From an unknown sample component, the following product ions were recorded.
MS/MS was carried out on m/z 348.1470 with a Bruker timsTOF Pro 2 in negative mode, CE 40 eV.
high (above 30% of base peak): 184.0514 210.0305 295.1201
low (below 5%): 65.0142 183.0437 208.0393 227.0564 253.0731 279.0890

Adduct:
[M-H]-
Interpret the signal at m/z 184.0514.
C10H6N3O-
The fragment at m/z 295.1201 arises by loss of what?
C3H3N
Predicted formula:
C19H19N5O2
Substructures:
amide; nitrile; benzene ring; pyrazole; pyrimidine
Assigned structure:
CC(C1CC1)N(CCC#N)C(=O)c1c[nH]n2c1nc(=O)c1ccccc12
